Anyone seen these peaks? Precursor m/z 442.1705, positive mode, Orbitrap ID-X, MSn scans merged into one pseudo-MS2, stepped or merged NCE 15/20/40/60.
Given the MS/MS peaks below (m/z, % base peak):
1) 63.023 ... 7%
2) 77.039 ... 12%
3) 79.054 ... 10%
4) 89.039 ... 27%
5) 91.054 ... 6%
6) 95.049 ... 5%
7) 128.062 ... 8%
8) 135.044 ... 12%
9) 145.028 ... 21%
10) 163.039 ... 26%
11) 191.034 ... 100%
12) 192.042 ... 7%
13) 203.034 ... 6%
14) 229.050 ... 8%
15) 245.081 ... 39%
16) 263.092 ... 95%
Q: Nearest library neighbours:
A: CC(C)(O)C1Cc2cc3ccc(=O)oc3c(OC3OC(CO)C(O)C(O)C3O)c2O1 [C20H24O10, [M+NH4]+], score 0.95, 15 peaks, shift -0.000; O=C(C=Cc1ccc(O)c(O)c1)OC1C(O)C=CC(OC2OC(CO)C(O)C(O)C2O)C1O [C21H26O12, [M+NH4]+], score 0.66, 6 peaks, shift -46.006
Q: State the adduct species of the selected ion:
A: [M+NH4]+
Q: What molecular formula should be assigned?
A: C20H24O10
Q: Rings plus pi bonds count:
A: 9
Q: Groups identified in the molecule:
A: phenol, alcohol, glycoside, benzene ring
Q: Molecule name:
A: Isorutarin
Q: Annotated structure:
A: OC1C(OC(C)(C)C2Cc3cc4ccc(=O)oc4c(O)c3O2)OC(CO)C(O)C1O
Q: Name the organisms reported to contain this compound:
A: Ruta graveolens, Ruta corsica, among others
